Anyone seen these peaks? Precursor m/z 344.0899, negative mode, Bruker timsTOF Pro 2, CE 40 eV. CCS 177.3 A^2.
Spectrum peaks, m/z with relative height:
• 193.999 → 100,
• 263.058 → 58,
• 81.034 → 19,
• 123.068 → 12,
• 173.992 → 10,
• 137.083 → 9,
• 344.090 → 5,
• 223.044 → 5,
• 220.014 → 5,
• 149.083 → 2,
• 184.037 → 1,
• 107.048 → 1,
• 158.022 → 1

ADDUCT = [M-H]-
NEUTRAL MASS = 345.0968
PRECURSOR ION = C14H14ClF3N5-
FRAGMENTS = 263.058 C11H11ClF3N2-; 193.999 C7H4ClF3N-; 81.034 C3H3N3-
FORMULA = C14H15ClF3N5
RDBE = 8
GROUPS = tertiary amine; aniline nitrogen; benzene ring; piperazine; trifluoromethyl; aryl chloride
SMILES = FC(F)(F)c1ccc(N2CCN(Cc3nc[nH]n3)CC2)c(Cl)c1
